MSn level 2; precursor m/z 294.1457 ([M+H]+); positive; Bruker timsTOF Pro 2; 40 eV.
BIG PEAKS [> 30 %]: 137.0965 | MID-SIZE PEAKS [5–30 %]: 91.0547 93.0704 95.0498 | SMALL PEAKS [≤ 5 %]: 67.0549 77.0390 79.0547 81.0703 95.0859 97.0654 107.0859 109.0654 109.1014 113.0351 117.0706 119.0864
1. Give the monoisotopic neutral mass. 293.1376
2. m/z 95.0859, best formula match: C7H11+
3. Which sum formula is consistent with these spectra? C14H19N3O4
4. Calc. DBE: 7
5. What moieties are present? amide
6. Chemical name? 3-(2-{1-cyclopropyl-5-oxa-2-azaspiro[3.4]octan-2-yl}-2-oxoethyl)-5-methyl-2,3-dihydro-1,3,4-oxadiazol-2-one
7. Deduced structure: C(C(=O)N1CC2(CCCO2)C1C1CC1)n1nc(C)oc1=O
